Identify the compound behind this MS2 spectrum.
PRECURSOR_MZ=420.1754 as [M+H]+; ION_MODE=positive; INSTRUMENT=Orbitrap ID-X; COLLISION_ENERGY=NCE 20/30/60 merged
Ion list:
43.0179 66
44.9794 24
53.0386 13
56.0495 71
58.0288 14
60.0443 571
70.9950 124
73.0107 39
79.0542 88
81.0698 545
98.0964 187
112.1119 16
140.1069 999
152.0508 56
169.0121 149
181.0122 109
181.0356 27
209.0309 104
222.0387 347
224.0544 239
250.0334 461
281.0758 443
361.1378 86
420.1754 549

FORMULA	C21H26FN3O3S
GROUPS	amide, methoxy, benzene ring, thiazole, aryl fluoride
SMILES	N(C)(C(=O)c1sc(-c2ccc(OC)cc2F)nc1C)C1CCC(NC(C)=O)CC1
